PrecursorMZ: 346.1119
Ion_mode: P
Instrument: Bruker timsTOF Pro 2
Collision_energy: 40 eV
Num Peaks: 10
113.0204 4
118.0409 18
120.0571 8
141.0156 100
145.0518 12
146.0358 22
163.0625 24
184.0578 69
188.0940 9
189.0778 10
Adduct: [M+H]+
Formula: C16H13F2N5O2
Fragments: 184.0578 C9H8F2NO+; 141.0156 C7H3F2O+; 113.0204 C6H3F2+
Smiles: C(CNC(=O)c1ccc(F)cc1F)NC(=O)c1nccn2ccnc12
